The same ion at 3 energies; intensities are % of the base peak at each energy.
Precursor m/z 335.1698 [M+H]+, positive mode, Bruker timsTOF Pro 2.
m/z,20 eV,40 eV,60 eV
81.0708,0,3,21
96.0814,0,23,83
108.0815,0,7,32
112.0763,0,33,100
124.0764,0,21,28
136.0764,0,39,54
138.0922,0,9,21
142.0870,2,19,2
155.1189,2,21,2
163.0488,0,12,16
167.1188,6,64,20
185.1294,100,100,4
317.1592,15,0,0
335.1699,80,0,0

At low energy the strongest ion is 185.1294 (C9H17N2O2+), but at high energy 112.0763 (C6H10NO+) outgrows it.
{"fragments": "317.1592 C14H20F3N4O+; 185.1294 C9H17N2O2+; 163.0488 C6H6F3N2+; 155.1189 C8H15N2O+; 142.0870 C7H12NO2+; 112.0763 C6H10NO+; 96.0814 C6H10N+; 81.0708 C6H9+", "formula": "C14H21F3N4O2", "smiles": "CNC(=O)CC1(O)CCCN(Cc2nccn2CC(F)(F)F)C1", "name": "2-(3-hydroxy-1-{[1-(2,2,2-trifluoroethyl)-1H-imidazol-2-yl]methyl}piperidin-3-yl)-N-methylacetamide"}
